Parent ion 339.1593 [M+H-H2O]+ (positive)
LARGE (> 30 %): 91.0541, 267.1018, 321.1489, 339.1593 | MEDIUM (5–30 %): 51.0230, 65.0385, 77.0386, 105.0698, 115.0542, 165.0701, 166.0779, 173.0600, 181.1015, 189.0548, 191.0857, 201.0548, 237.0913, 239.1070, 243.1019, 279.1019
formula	C21H24O5
diagnostic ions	91.0541 = benzyl/tropylium
class	Phenylpropanoids and polyketides / Stilbenes
smiles	COc1cc(CCc2ccccc2)c(C(=O)O)c2c1CC(C(C)(C)O)O2
instrument	Orbitrap ID-X, MSn scans merged into one pseudo-MS2
collision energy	NCE 20/30/40/60 merged
